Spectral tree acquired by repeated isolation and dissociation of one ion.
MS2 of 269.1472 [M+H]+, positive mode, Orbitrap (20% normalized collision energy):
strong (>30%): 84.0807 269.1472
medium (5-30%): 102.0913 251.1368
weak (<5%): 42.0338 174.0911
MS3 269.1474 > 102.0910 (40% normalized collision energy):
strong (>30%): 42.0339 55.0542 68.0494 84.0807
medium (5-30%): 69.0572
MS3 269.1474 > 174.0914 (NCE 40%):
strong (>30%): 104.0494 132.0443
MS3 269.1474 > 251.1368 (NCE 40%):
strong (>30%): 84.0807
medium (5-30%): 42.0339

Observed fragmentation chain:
C11H20F3N2O2+ -(C6H8F3NO)-> C5H12NO+
C11H20F3N2O2+ -(H2O)-> C11H18F3N2O+
1. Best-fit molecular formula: C11H19F3N2O2
2. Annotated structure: CCC1(O)CN(C(=O)NC(C(C)C)C(F)(F)F)C1
